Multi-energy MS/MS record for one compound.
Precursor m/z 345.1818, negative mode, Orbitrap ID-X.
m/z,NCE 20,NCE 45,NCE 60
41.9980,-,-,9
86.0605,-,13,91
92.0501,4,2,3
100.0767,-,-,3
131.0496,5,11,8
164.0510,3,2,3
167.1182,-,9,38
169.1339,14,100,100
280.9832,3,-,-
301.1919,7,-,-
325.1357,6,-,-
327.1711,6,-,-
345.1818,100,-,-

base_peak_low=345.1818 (C19H25N2O4-); base_peak_high=169.1339 (C9H17N2O-)
ADDUCT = [M-H]-
FRAGMENTS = 169.1339 C9H17N2O-; 167.1182 C9H15N2O-; 131.0496 C9H7O-; 86.0605 C4H8NO-
FORMULA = C19H26N2O4
SMILES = C(=O)(CCc1ccccc1C(=O)O)N1CCCC(NC(=O)C(C)C)C1
